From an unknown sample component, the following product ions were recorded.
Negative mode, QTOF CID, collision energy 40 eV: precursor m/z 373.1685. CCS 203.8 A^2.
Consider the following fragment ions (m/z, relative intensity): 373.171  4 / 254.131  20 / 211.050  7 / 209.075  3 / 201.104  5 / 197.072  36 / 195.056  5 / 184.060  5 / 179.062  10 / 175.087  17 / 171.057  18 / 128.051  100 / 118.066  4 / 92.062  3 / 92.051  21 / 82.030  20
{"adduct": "[M-H]-", "formula": "C22H22N4O2", "smiles": "O=C(CN1CCN(C(=O)c2ccc3ncccc3c2)CC1)Nc1ccccc1"}
